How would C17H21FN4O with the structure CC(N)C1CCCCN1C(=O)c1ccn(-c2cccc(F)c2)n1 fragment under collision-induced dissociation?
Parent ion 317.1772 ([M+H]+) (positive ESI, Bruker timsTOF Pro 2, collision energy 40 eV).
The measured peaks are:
(189.0468 100)(C10H6FN2O+) (112.1131 29)(C7H14N+) (95.0866 20)(C7H11+) (300.1535 14)(C17H19FN3O+) (299.1672 10)(C17H20FN4+) (84.0819 3)(C5H10N+) (93.0710 2)
